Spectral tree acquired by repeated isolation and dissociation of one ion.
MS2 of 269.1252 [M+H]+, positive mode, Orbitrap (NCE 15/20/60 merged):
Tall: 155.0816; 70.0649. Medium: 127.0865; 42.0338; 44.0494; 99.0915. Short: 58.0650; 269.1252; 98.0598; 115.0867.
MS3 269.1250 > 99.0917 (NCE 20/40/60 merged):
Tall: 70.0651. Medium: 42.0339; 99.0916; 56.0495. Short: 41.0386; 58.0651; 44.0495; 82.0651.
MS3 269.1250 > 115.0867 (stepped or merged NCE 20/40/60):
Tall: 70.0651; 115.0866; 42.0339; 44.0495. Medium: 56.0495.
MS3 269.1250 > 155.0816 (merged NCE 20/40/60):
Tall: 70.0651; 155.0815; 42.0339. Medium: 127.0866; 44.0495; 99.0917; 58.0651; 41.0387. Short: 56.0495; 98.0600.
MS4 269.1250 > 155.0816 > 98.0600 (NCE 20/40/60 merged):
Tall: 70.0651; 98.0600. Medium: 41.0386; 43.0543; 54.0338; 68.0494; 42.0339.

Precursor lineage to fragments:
C11H17N4O4+ -(C6H6N2O4)-> C5H11N2+
C11H17N4O4+ -(C6H6N2O3)-> C5H11N2O+
C11H17N4O4+ -(C4H6N2O2)-> C7H11N2O2+ -(C2H3NO)-> C5H8NO+
Question: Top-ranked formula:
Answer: C11H16N4O4
Question: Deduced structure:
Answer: CC(CN1CC(=O)NC(=O)C1)N1CC(=O)NC(=O)C1
Question: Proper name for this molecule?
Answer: Dexrazoxane
